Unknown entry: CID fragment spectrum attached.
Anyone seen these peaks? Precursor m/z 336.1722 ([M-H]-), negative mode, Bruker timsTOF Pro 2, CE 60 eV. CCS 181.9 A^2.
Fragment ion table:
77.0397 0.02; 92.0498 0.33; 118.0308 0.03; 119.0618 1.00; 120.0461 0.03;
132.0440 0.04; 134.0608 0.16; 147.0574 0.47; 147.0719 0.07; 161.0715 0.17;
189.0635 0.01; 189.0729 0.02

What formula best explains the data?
C20H23N3O2
Top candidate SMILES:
CC(=O)Nc1cccc(CNC(=O)N2CC(C)C2c2ccccc2)c1
